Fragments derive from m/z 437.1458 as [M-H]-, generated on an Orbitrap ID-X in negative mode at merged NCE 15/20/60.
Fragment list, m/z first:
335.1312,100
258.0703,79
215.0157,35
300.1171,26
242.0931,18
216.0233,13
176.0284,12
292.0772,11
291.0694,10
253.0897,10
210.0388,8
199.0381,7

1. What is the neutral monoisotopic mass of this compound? 438.1526
2. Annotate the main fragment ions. 300.1171 C16H18N3OS-; 258.0703 C13H12N3OS-; 215.0157 C10H5N3OS-
3. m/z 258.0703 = C13H12N3OS-
4. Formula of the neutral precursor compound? C23H23FN4O2S
5. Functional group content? amide, lactam, thioether, benzene ring, aryl fluoride
6. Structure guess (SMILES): CCC(SC1=Nc2ccccc2C2=NC(C(C)C)C(=O)N12)C(=O)Nc1ccc(F)cc1
